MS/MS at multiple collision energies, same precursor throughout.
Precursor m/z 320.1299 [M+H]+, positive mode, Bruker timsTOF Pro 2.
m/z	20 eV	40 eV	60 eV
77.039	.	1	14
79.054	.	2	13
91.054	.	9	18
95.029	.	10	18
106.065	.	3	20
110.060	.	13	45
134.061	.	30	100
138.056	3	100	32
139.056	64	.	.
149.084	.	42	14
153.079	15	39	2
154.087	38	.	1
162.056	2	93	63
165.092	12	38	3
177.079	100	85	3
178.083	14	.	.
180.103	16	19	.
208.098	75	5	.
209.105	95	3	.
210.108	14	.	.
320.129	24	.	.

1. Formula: C17H18FNO4
2. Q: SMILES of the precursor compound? c1(F)ccc(OC(C)C(=O)Nc2ccc(OC)c(OC)c2)cc1
